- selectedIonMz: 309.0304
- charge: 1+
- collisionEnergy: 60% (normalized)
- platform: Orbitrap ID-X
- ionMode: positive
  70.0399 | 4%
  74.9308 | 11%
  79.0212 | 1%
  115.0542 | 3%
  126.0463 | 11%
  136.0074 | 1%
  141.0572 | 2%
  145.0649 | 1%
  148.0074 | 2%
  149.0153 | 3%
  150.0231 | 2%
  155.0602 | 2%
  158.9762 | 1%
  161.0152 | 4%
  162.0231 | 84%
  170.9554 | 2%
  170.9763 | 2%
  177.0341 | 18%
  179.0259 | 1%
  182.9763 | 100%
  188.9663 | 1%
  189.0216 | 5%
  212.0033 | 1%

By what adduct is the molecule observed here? [M+H]+. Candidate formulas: C13H10Cl2N4O (-0.1 ppm), C11H8F4N2O2S (-3.7 ppm), C9H2F2N8O3 (+4.3 ppm); 43 CHNOPSFCl formulas within 5 ppm. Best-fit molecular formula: C13H10Cl2N4O. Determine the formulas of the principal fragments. 182.9763 C9H5Cl2+; 162.0231 C10H7Cl+; 161.0152 C10H6Cl+; 149.0153 C9H6Cl+; 70.0399 C2H4N3+. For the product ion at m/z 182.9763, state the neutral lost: C4H6N4O. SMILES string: Clc1ccc(Cl)c(-c2ccc(CNn3cnnc3)o2)c1.
